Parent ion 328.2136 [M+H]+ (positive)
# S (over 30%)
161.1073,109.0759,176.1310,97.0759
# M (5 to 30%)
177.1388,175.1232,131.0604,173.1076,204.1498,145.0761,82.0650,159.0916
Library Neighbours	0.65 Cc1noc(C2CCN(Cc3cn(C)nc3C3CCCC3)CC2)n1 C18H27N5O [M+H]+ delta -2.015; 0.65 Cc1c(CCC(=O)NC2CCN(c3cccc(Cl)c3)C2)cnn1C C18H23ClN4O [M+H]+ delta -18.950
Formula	C18H25N5O
Fragments	177.1388 C11H17N2+; 176.1310 C11H16N2+; 161.1073 C10H13N2+; 109.0759 C6H9N2+; 97.0759 C5H9N2+
Groups	amide, aniline nitrogen, benzene ring, pyrazole
Smiles	CCN(CC)c1ccc(C=NNC(=O)Cn2nc(C)cc2C)cc1
Instrument	Orbitrap ID-X
Collision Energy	NCE 60%
